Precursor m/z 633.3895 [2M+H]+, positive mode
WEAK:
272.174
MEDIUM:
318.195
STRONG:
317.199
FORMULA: C17H24N4O2
PRECURSOR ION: C34H49N8O4+
GROUPS: amide, tertiary amine, pyridine, piperidine, pyrrolidine
SMILES: Cc1ccncc1C(=O)N1CCC(N2CCCC2C(N)=O)CC1
INSTRUMENT: Bruker timsTOF Pro 2
COLLISION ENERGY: 40 eV
CCS: 238.0
